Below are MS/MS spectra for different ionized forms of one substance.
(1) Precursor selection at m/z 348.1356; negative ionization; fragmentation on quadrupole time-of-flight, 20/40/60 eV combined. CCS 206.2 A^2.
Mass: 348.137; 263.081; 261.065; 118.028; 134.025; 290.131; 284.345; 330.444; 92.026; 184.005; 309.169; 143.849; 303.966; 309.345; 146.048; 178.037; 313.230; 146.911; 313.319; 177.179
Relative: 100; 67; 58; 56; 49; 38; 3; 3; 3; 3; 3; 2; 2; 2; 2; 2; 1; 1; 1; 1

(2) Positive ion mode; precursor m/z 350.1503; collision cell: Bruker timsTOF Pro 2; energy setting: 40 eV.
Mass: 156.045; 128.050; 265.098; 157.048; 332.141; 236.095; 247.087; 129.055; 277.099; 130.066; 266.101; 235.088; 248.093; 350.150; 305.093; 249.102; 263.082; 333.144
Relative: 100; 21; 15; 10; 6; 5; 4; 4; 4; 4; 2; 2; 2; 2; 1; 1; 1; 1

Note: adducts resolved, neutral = 349.1429 from 348.1356 as [M-H]-; 349.1430 from 350.1503 as [M+H]+.
{"formula": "C20H19N3O3", "fragments": "from the [M-H]- precursor, 290.131 C18H16N3O-, 263.081 C16H11N2O2-, 261.065 C16H9N2O2-, 134.025 C7H4NO2-", "smiles": "CCNC(=O)COc1cccc(NC(=O)c2ccc3ncccc3c2)c1"}
